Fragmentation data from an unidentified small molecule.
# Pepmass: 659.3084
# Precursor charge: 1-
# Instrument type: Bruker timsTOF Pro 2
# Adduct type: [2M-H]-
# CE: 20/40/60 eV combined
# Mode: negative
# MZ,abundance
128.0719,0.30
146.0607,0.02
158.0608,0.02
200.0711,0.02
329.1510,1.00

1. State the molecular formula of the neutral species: C18H22N2O4
2. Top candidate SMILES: O=C1Nc2ccccc2CC1CCC(=O)N1CCCCC1C(=O)O
3. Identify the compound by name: 1-[3-(2-oxo-1,2,3,4-tetrahydroquinolin-3-yl)propanoyl]piperidine-2-carboxylic acid
